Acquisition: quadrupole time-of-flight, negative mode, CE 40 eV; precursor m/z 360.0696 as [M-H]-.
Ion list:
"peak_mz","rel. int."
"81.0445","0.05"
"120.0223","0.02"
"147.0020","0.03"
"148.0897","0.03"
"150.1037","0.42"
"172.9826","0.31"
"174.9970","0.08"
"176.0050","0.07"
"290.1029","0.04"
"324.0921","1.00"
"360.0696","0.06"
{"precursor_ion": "C16H15ClN5OS-", "formula": "C16H16ClN5OS", "rdbe": "11", "groups": "amide, piperidine, thiophene, pyrazole, aryl chloride", "smiles": "s1c(Cl)ccc1-c1n[nH]cc1C(=O)N1CCCC(c2ccn[nH]2)C1"}
